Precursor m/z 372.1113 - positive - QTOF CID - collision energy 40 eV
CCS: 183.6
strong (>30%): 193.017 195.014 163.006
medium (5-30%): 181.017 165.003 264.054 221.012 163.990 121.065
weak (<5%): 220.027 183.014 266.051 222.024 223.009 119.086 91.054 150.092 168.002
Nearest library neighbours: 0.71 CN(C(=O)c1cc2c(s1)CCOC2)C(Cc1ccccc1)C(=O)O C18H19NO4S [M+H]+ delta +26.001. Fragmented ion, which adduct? [M+H]+. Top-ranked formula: C19H18ClN3O3. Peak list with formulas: 193.017 C9H6ClN2O+, 181.017 C8H6ClN2O+, 163.006 C8H4ClN2+. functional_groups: amide, benzene ring, pyrimidine, aryl chloride. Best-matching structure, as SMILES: Cc1cccc(OCCNC(=O)Cn2cnc3ccc(Cl)cc3c2=O)c1.
